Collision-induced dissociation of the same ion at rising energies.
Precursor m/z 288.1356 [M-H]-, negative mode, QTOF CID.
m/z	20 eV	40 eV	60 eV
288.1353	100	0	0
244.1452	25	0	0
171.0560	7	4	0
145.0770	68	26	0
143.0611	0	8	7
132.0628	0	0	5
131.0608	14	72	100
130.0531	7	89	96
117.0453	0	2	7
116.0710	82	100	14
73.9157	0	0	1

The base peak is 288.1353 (C15H18N3O3-) when the collision energy is low and 131.0608 (C8H7N2-) when it is high.
Which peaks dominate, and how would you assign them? 244.1452 C14H18N3O-; 145.0770 C9H9N2-; 131.0608 C8H7N2-; 116.0710 C5H10NO2-
Formula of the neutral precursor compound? C15H19N3O3
So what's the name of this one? (2R)-3-methyl-2-[2-(2-methyl-1H-1,3-benzodiazol-1-yl)acetamido]butanoic acid
Best-matching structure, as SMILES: Cc1nc2ccccc2n1CC(=O)NC(C(=O)O)C(C)C
